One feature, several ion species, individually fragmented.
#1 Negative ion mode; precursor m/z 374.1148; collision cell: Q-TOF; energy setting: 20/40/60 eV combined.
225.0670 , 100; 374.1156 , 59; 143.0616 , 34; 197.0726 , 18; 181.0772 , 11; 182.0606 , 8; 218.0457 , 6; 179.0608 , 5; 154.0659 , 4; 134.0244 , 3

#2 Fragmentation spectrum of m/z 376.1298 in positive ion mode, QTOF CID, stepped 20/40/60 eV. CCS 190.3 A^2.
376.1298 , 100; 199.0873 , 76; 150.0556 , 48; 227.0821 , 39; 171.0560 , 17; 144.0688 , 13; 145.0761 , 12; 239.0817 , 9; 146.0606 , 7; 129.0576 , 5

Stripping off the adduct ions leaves 375.1221 from 374.1148 as [M-H]-; 375.1225 from 376.1298 as [M+H]+.
1. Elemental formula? C21H17N3O4
2. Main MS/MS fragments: from the [M+H]+ precursor, 227.0821 C13H11N2O2+, 199.0873 C12H11N2O+, 171.0560 C10H7N2O+, 150.0556 C8H8NO2+, 144.0688 C9H8N2+
3. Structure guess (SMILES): O=C(Nc1cccc2cnccc12)C1CC(=O)N(c2ccc3c(c2)OCO3)C1
